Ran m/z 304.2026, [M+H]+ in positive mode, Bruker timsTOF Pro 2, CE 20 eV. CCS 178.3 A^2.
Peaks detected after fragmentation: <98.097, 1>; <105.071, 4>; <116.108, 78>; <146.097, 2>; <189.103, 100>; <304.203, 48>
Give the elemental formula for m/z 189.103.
C11H13N2O+
Which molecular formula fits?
C17H25N3O2
What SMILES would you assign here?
c12ccccc1CNC(CNC(=O)N1CC(C(C)(C)O)C1)C2
